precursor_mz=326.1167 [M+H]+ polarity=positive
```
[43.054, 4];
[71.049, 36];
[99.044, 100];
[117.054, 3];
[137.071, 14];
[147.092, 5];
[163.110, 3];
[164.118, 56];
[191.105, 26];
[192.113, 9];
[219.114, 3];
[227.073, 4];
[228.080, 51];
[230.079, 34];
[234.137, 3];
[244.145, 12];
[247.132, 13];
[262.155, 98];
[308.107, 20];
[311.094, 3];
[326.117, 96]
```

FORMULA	C14H19N3O4S
FRAGMENTS	262.155 C14H20N3O2+, 164.118 C9H14N3+, 99.044 C5H7O2+
SMILES	Cc1cc2c(cc1NC(=O)C1CCOC1)N(C)S(=O)(=O)N2C
INSTRUMENT	Orbitrap ID-X
COLLISION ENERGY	20% (normalized)
